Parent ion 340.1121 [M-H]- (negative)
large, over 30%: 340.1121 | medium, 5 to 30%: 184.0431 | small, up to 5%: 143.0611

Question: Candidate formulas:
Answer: C15H23ClF3NS (+0.6 ppm), C18H19N3O2S (-1.2 ppm), C19H20NO3P (+3.8 ppm); 33 CHNOPSFCl formulas within 5 ppm
Question: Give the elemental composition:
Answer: C18H19N3O2S
Question: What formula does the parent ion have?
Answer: C18H18N3O2S-
Question: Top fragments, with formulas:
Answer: 184.0431 C8H10NO2S-
Question: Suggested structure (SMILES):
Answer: Cc1ccc(C)c(S(=O)(=O)N2CC(c3nc4ccccc4[nH]3)C2)c1
Question: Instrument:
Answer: Orbitrap ID-X
Question: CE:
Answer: 20% (normalized)
